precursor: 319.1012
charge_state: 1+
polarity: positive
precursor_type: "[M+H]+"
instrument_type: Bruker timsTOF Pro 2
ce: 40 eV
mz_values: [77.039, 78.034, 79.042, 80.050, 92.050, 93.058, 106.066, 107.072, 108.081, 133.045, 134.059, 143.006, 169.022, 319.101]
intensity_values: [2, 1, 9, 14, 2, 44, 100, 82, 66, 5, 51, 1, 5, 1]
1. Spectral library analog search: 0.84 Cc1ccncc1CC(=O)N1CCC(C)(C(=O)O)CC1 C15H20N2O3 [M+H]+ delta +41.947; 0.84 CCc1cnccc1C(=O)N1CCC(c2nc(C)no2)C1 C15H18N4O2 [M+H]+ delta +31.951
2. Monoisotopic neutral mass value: 318.0935
3. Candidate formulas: C17H16ClFN2O (+1.3 ppm), C15H21ClFO2P (-3.9 ppm), C11H18ClF3N2O3 (-5.9 ppm), C12H25Cl2O3P (+6.6 ppm), C10H15FN6O3S (+9.1 ppm); 66 CHNOPSFCl formulas within 10 ppm
4. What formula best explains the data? C17H16ClFN2O
5. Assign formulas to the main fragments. 108.081 C7H10N+; 107.072 C7H9N+; 106.066 C7H8N+
6. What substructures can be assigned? amide, benzene ring, pyridine, aryl fluoride, aryl chloride
7. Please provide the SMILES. CC(C(=O)NC1CC1c1ccc(Cl)c(F)c1)c1ccncc1
